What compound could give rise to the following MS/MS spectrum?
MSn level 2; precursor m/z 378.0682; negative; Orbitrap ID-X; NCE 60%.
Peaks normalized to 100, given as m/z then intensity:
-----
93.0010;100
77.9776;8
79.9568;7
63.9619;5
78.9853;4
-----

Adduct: [M+Cl]-
Neutral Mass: 343.0991
Fragments: 93.0010 C2H5O2S-, 79.9568 O3S-, 78.9853 CH3O2S-, 77.9776 CH2O2S-, 63.9619 O2S-
Formula: C17H17N3O3S
Smiles: CS(=O)(=O)CC(=O)NCc1ccc(-n2cnc3ccccc32)cc1
